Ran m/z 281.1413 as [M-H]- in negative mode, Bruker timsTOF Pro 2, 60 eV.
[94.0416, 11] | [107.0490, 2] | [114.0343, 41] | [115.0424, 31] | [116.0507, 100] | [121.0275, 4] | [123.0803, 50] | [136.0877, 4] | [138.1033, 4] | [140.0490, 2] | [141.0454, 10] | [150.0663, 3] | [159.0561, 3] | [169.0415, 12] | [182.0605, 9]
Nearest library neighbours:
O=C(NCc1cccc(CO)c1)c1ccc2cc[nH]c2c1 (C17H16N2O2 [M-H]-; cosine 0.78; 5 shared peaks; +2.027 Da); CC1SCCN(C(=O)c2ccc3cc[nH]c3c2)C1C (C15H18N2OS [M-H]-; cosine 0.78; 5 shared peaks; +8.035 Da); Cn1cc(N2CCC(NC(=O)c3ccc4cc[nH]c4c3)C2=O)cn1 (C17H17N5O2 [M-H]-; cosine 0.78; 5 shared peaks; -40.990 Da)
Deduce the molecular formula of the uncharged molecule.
C16H18N4O
Fragmentation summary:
141.0454 C9H5N2-; 138.1033 C7H12N3-; 136.0877 C7H10N3-; 121.0275 C5H3N3O-; 116.0507 C8H6N-; 115.0424 C8H5N-; 114.0343 C8H4N-; 94.0416 C4H4N3-
Predicted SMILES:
CCCc1cc(NC(=O)c2cccc3cc[nH]c23)n(C)n1
